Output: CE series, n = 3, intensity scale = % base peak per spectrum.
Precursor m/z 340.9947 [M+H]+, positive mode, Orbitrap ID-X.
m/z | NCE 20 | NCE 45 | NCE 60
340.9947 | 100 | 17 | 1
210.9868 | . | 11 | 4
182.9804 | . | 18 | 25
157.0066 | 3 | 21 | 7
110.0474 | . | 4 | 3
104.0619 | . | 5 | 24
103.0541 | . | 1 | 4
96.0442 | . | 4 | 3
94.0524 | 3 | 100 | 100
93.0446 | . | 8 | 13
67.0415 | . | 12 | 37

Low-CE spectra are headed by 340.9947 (C13H14BrN2O2S+); high-CE spectra are headed by 94.0524 (C5H6N2+).
1. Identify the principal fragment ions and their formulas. 182.9804 C8H8Br+; 157.0066 C5H5N2O2S+; 104.0619 C8H8+; 94.0524 C5H6N2+; 93.0446 C5H5N2+
2. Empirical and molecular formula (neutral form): C13H13BrN2O2S
3. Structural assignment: O=S(=O)(Nc1ccncc1)c1cc(C)c(C)cc1Br
